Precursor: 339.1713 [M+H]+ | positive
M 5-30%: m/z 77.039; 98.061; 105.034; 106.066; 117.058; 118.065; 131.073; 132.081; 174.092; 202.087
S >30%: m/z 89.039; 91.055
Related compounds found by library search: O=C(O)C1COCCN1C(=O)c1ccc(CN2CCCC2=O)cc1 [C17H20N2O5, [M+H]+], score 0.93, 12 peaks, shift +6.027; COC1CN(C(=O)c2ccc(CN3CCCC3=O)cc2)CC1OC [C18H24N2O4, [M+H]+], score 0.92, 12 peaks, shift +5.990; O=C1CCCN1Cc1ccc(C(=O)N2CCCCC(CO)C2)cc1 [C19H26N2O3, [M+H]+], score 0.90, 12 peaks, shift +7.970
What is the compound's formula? C20H22N2O3
Give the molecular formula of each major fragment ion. 174.092 C11H12NO+, 105.034 C7H5O+, 98.061 C5H8NO+, 91.055 C7H7+, 89.039 C7H5+
Elucidated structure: COc1ccc(C)cc1NC(=O)c1ccc(CN2CCCC2=O)cc1
Which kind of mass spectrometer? Bruker timsTOF Pro 2
CE: 60 eV
Collision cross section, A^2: 190.4
